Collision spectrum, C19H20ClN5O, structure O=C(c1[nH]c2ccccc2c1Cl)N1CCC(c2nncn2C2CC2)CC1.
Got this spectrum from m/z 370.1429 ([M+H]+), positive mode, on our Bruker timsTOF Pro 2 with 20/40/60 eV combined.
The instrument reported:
82.066/68 <C5H8N+>|110.072/46 <C5H8N3+>|123.000/85|136.088/49 <C7H10N3+>|150.011/161 <C8H5ClN+>|151.099/33|176.119/77|178.006/260 <C9H5ClNO+>|191.130/69 <C10H15N4+>|193.146/1000 <C10H17N4+>|219.125/878|370.143/700 <C19H21ClN5O+>
Collision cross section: 188.2
